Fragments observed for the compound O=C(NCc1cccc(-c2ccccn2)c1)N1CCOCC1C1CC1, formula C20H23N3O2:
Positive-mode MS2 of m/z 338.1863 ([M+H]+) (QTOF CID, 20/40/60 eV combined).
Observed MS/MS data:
- 30-100%: 128.1074, 167.0734, 168.0809, 211.0870, 254.1292
- 5-30%: 338.1870
- 0-5%: 86.0607, 141.0699, 166.0655
Ion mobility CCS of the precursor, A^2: 179.0
